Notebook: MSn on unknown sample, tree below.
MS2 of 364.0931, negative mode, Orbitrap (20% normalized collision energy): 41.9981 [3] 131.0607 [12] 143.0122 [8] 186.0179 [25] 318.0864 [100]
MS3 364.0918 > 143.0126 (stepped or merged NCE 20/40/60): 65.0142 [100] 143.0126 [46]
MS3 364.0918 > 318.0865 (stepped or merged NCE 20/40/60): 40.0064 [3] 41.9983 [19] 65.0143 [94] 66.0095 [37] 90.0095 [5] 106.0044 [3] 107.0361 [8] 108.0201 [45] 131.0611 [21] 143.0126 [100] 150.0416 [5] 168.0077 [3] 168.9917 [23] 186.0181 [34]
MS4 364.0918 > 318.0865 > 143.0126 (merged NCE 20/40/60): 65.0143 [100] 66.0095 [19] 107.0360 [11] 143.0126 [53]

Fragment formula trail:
C14H15ClN7O3- -(C10H11N3O3)-> C4H4ClN4-
C14H15ClN7O3- -(CH2O2)-> C13H13ClN7O- -(C9H9N3O)-> C4H4ClN4-
adduct: [M+HCOO]-
formula: C13H14ClN7O
name: Benzamil
smiles: Nc1nc(N)c(C(=O)NC(N)=NCc2ccccc2)nc1Cl
